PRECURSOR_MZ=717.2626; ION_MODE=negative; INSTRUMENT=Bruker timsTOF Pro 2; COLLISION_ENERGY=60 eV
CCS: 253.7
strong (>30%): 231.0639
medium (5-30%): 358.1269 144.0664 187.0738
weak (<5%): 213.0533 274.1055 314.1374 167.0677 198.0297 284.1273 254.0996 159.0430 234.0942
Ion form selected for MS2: [2M-H]-
Which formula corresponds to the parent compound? C17H20F3NO4
Peak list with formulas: 358.1269 C17H19F3NO4-; 213.0533 C11H8F3O-; 144.0664 C6H10NO3-
Sum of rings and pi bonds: 7
Q: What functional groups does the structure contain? carboxylic acid, amide, benzene ring, morpholine, trifluoromethyl
Identified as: 2-(4-{3-[4-(trifluoromethyl)phenyl]butanoyl}morpholin-2-yl)acetic acid
Resolved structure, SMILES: CC(CC(=O)N1CCOC(CC(=O)O)C1)c1ccc(C(F)(F)F)cc1
